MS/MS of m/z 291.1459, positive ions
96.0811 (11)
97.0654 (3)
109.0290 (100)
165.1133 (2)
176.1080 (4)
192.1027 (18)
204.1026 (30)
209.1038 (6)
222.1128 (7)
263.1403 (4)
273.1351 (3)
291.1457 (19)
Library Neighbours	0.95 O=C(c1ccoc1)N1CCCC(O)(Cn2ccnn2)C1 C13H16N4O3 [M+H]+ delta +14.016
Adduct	[M+H]+
Formula	C14H18N4O3
Smiles	n1(CC2(O)CCCN(C(=O)c3occc3C)C2)ccnn1
Instrument	Bruker timsTOF Pro 2
Collision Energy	20 eV
Ccs	162.9
